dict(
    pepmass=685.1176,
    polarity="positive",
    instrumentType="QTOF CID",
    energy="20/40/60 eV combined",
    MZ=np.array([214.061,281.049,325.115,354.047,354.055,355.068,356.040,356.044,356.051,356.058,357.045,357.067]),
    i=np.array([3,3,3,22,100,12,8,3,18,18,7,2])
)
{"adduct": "[2M+Na]+", "formula": "C14H18ClNO4S", "smiles": "Cc1cc(S(=O)(=O)N2CCC(C(=O)O)CC2)c(C)cc1Cl"}
